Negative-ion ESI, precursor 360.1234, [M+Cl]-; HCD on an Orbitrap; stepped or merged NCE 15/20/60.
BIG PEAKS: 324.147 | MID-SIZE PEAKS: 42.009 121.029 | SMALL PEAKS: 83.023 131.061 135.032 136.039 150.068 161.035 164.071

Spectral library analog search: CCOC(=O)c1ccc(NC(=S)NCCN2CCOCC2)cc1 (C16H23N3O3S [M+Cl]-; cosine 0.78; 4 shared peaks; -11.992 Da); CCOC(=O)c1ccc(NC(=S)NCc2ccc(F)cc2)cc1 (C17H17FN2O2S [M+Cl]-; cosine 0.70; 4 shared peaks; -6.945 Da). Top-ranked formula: C17H19N5O2. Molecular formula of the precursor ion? C17H19ClN5O2-. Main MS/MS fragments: 324.147 C17H18N5O2-. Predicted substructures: benzene ring. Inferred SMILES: CCOc1cccc(CNc2nn[nH]n2)c1OCc1ccccc1.
